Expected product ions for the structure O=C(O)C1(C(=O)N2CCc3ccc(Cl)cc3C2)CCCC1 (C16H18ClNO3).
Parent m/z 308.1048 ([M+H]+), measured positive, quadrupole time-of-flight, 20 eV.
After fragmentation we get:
67.055=5 C5H7+, 95.050=20 C6H7O+, 97.066=6 C6H9O+, 113.060=21 C6H9O2+, 125.060=11 C7H9O2+, 141.055=18 C7H9O3+, 166.042=24 C9H9ClN+, 168.058=63 C9H11ClN+, 194.037=63 C10H9ClNO+, 262.100=32 C15H17ClNO+, 290.095=100 C16H17ClNO2+, 308.106=29 C16H19ClNO3+
CCS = 170.0
